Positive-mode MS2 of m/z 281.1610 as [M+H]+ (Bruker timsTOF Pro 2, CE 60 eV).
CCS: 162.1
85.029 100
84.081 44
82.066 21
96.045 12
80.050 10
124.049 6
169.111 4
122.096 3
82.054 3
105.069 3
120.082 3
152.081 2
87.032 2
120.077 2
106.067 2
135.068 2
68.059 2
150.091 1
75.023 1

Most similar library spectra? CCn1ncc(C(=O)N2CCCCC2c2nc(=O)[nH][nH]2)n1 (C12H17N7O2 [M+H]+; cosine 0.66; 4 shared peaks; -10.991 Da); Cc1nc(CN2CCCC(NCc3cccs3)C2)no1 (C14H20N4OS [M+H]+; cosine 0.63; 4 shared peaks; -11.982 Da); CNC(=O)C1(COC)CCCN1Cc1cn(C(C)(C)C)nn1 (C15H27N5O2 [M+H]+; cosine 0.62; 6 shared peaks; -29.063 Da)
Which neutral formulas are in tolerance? C13H20N4O3 (+0.7 ppm), C11H25N2O4P (-5.2 ppm), C12H25ClN2O3 (-5.9 ppm); 12 CHNOPSFCl formulas within 10 ppm
Q: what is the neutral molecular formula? C13H20N4O3
Identify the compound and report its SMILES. CCOC1CC1C(=O)N1CCC(n2cn[nH]c2=O)CC1
